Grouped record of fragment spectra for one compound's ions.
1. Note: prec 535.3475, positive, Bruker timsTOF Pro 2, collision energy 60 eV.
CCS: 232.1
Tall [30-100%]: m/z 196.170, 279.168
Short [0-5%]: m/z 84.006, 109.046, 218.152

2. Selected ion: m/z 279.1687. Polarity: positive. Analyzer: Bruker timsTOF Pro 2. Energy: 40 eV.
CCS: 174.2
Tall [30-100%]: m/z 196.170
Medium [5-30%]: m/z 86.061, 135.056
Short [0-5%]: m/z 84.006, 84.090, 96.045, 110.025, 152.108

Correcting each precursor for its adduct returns 256.1791 from 535.3475 as [2M+Na]+; 256.1795 from 279.1687 as [M+Na]+.
- Which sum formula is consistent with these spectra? C13H24N2O3
- Peak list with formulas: from the [2M+Na]+ precursor, 279.168 C13H24N2NaO3+; 218.152 C12H21NNaO+; 196.170 C12H22NO+; 84.006 CH3NNaO2+
- Molecular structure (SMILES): C(CNC(=O)CC1CCC(C)(C)CC1)OC(N)=O
